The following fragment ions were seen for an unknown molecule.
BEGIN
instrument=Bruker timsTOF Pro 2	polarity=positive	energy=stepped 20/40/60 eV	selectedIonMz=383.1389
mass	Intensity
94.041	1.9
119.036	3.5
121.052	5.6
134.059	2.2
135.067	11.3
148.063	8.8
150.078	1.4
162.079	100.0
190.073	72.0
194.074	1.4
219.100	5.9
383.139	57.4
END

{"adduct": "[M+H]+", "formula": "C19H19ClN6O", "smiles": "CN(CC(=O)N1CC=C(c2ccccc2Cl)CC1)c1ncnc2nc[nH]c12"}
